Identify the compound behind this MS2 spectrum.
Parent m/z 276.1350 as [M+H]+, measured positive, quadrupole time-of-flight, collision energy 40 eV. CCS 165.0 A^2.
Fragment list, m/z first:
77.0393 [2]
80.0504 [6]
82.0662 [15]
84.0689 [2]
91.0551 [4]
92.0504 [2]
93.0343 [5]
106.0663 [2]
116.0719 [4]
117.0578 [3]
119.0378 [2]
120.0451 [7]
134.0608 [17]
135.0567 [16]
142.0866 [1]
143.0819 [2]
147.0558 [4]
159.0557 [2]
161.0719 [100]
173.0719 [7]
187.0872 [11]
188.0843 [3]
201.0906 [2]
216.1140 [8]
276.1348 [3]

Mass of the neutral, [M+H]+ basis: 276.1350 - 1.0073 = 275.1277 Da
Candidates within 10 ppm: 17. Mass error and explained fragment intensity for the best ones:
C14H17N3O3 +2.7 ppm, 100%
C12H22NO4P -3.3 ppm, 83%
C13H22ClNO3 -4.0 ppm, 71%
C12H14FN7 -6.4 ppm, 86%
C8H18N7O2P +6.4 ppm, 98%
Fragment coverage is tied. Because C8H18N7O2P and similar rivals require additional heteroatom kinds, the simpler C14H17N3O3 is chosen (+2.7 ppm; RDBE 8).
Taking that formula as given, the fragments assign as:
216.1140 C12H14N3O+, loss of C2H4O2
187.0872 C11H11N2O+, loss of C3H7NO2
161.0719 C9H9N2O+, loss of C5H9NO2
135.0567 C7H7N2O+, loss of C7H11NO2
82.0662 C5H8N+, loss of C9H10N2O3
Substructures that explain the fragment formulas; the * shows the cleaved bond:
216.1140 *CN1CCN(c2nc3ccccc3o2)CC1
187.0872 *CCN(CC*)c1nc2ccccc2o1
135.0567 *N(*)c1nc2ccccc2o1
Final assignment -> methyl 2-[4-(1,3-benzoxazol-2-yl)piperazin-1-yl]acetate, C14H17N3O3, COC(=O)CN1CCN(c2nc3ccccc3o2)CC1
